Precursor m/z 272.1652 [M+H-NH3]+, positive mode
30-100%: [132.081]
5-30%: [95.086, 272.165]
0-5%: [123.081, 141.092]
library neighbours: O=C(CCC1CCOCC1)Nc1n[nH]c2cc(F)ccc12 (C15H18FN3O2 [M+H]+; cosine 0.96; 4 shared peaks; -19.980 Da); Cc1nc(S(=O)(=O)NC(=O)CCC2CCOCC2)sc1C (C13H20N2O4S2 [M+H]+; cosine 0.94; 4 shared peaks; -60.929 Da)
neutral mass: 288.1838
candidate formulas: C14H25FN2O3 (-1.6 ppm), C17H24N2O2 (+2.4 ppm), C7H22F2N8O2 (+3.8 ppm), C12H24F4N2O (+6.9 ppm), C14H28N2O2S (-9.3 ppm); 10 CHNOPSFCl formulas within 10 ppm
formula: C17H24N2O2
fragments: 141.092 C8H13O2+; 132.081 C9H10N+; 95.086 C7H11+
rdbe: 7
smiles: NC1c2ccccc2CC1NC(=O)CCC1CCOCC1
instrument: Bruker timsTOF Pro 2
collision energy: 20 eV
ccs: 180.8
